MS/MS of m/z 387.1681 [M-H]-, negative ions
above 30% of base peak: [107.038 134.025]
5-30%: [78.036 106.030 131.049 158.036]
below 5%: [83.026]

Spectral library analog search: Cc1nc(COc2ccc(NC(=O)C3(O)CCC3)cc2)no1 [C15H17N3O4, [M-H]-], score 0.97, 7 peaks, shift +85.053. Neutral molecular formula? C19H24N4O5. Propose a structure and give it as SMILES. Cc1nc(COc2ccc(NC(=O)C(C)NC(=O)C3CCOCC3)cc2)no1. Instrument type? Bruker timsTOF Pro 2. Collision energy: 60 eV. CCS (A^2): 209.1.
